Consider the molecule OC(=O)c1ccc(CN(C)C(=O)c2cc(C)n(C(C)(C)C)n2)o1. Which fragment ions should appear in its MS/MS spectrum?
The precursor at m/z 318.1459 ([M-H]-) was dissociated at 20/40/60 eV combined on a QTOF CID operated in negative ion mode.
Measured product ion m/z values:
218.094 [100%] 138.067 [26%] 194.130 [24%] 137.109 [19%] 81.047 [15%] 121.078 [13%] 318.147 [12%] 274.156 [9%]
CCS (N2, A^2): 175.4
